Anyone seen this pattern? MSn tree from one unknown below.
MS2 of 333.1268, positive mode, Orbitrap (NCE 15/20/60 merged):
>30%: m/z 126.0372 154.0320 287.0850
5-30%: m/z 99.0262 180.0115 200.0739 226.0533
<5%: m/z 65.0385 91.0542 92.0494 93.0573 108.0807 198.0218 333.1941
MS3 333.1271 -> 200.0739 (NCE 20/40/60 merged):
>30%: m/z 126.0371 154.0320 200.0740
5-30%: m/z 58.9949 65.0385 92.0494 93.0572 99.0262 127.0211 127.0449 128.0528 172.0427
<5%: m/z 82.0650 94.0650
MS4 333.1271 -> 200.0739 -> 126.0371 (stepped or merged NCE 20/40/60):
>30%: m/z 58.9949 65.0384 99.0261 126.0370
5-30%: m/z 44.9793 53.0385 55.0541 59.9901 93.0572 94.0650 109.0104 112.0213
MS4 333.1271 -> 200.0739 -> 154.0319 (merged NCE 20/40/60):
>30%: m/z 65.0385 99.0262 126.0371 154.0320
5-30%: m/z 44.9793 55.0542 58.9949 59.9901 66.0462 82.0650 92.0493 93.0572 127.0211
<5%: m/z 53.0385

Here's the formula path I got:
C17H21N2O3S+ -(C8H7NO)-> C9H14NO2S+ -(C3H6O2)-> C6H8NS+
C17H21N2O3S+ -(C8H7NO)-> C9H14NO2S+ -(C2H6O)-> C7H8NOS+
Question: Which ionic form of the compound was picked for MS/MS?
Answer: [M+H]+
Question: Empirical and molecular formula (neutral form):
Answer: C17H20N2O3S
Question: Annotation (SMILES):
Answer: CCOC(=O)c1c(NC(=O)Nc2ccccc2C)sc(C)c1C
Question: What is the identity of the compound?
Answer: ethyl 4,5-dimethyl-2-[(2-toluidinocarbonyl)amino]-3-thiophenecarboxylate
